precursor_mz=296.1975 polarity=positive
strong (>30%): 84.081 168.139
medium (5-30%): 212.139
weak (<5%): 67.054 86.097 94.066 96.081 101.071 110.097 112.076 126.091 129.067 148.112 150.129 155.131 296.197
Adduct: [M+H]+
Candidate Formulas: C15H25N3O3 (+2.1 ppm), C13H27F2N3S (+2.9 ppm), C9H26N7O2P (+5.6 ppm), C15H28ClF2N (+8.1 ppm), C12H29N3O3S (-9.3 ppm); 13 CHNOPSFCl formulas within 10 ppm
Formula: C15H25N3O3
Groups: amide, lactam, tertiary amine, piperazine, morpholine
Smiles: N1(CC(=O)N2CCNC(=O)C2)CC(C)(C)OC2CCCC21
Instrument: Bruker timsTOF Pro 2
Collision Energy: 40 eV
Ccs: 174.0
